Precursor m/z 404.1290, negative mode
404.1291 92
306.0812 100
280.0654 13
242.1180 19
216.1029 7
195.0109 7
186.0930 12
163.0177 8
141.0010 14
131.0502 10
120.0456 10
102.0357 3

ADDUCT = [M-H]-
FORMULA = C19H23N3O5S
SMILES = C#CC(NC(=O)c1cccc(S(=O)(=O)N2CCNC(=O)C2)c1)C1CCOCC1
INSTRUMENT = Bruker timsTOF Pro 2
COLLISION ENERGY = stepped 20/40/60 eV
CCS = 191.5
